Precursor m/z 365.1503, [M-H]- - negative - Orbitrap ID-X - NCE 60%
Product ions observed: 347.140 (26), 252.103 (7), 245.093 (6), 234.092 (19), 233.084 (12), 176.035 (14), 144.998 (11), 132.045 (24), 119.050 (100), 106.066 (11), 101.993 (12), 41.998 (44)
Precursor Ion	C21H21N2O4-
Diagnostic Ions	41.998 = cyanate
Formula	C21H22N2O4
Groups	amide, benzene ring, morpholine
Smiles	Cc1c(NC(=O)c2ccc3c(c2)CCO3)cccc1C(=O)N1CCOCC1
